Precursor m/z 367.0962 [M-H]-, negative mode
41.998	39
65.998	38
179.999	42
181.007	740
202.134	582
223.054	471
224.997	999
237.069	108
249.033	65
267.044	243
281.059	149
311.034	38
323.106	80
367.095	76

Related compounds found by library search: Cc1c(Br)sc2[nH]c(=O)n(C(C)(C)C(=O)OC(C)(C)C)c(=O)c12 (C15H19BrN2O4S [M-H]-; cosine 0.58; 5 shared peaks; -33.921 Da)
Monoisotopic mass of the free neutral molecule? 368.1042
Which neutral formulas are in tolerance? C16H20N2O6S (-2.0 ppm), C13H17F4N4O2P (+2.6 ppm), C22H15F3O2 (+2.9 ppm), C22H18F2OS (-3.2 ppm); 66 CHNOPSFCl formulas within 5 ppm
What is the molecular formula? C16H20N2O6S
Deduce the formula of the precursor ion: C16H19N2O6S-
Lost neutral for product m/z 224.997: C8H14O2
Assigned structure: Cc1c(C(=O)O)sc2[nH]c(=O)n(C(C)(C)C(=O)OC(C)(C)C)c(=O)c12
MS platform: Orbitrap ID-X
CE: 45% (normalized)
